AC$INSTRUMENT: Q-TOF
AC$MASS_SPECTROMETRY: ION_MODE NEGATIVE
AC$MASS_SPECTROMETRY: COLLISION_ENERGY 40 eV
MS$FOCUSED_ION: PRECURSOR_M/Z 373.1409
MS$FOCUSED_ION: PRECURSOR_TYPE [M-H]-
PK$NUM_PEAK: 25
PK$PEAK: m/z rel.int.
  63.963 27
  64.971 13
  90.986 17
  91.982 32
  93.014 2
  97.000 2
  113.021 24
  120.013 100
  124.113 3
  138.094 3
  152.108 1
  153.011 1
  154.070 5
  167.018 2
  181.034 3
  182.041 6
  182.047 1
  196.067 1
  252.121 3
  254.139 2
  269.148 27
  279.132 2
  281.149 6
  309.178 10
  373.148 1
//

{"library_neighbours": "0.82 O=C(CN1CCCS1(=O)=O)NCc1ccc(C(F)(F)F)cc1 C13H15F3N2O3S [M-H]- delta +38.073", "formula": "C17H24F2N2O3S", "precursor_ion": "C17H23F2N2O3S-", "groups": "amide; sulfonamide; benzene ring; aryl fluoride", "smiles": "CCCCC(C(=O)NC(C)c1ccc(F)c(F)c1)N1CCCS1(=O)=O"}
